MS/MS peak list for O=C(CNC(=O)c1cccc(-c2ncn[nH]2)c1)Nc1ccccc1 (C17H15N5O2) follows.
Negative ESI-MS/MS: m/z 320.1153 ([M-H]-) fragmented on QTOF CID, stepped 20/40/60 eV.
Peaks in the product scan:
strong (>30%): 227.0576 [C11H7N4O2-] 320.1153 [C17H14N5O2-]
medium (5-30%): 92.0506 [C6H6N-] 143.0486 144.0562 [C8H6N3-] 169.0518 [C9H5N4-] 183.0679 [C10H7N4-] 199.0627 [C10H7N4O-]
Ion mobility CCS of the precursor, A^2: 175.7
